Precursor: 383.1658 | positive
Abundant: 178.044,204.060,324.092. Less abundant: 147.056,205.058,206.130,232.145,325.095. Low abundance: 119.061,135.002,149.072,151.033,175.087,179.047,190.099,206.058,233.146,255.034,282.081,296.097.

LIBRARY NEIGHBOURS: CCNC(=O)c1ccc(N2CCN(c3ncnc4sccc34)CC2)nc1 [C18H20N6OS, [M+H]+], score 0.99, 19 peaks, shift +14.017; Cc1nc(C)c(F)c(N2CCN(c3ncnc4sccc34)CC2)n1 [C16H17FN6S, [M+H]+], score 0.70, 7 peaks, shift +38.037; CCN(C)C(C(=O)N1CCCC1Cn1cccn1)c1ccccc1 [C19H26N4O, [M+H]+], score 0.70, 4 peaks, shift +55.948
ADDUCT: [M+H]+
FORMULA: C19H22N6OS
PRECURSOR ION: C19H23N6OS+
RDBE: 12
SMILES: c12ncnc(N3CCN(c4ccc(C(=O)NCCC)cn4)CC3)c1ccs2
INSTRUMENT: Bruker timsTOF Pro 2
COLLISION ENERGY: 40 eV
CCS: 179.5
